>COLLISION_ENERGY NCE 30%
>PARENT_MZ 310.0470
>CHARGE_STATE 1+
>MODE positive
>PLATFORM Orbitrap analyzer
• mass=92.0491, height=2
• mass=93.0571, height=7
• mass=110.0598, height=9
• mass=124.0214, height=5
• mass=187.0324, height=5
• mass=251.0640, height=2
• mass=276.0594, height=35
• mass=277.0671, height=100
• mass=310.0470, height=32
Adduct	[M+H]+
Formula	C16H11N3S2
Smiles	N#Cc1ccc(-c2cccs2)nc1SCc1ccccn1
